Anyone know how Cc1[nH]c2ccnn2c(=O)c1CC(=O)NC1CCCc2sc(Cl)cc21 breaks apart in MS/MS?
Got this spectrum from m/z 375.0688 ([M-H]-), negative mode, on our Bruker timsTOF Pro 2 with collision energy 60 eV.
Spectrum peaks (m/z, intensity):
high [>30%]: 160.0512 [C8H6N3O-]. mid [5-30%]: 90.0341, 106.0406 [C5H4N3-], 106.0655, 108.0198, 131.0371, 132.0455, 132.0564 [C7H6N3-], 162.0671 [C8H8N3O-], 188.0463 [C9H6N3O2-]. low [<5%]: 98.0241, 117.0456.
